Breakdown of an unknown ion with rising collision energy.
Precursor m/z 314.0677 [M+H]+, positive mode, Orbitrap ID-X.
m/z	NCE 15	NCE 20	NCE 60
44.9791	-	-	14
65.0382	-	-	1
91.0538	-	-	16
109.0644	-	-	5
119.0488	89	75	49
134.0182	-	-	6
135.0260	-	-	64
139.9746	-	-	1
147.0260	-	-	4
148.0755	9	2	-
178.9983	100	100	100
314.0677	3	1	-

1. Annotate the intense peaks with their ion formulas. 178.9983 C9H7S2+, 119.0488 C8H7O+, 91.0538 C7H7+
2. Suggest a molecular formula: C17H15NOS2
3. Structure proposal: s1ccc(-c2csc(CNC(=O)c3ccccc3C)c2)c1
